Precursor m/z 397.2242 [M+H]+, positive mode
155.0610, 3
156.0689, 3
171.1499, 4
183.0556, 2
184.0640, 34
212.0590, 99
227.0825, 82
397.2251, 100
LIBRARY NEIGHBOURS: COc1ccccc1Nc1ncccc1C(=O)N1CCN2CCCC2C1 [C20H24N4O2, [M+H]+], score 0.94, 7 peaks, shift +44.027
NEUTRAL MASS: 396.2161
FORMULA: C22H28N4O3
FRAGMENTS: 227.0825 C13H11N2O2+; 212.0590 C12H8N2O2+; 184.0640 C11H8N2O+
SMILES: COc1ccccc1Nc1ncccc1C(=O)N1CCN(C2CCOCC2)CC1
INSTRUMENT: Bruker timsTOF Pro 2
COLLISION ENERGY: 20/40/60 eV combined
CCS: 204.9
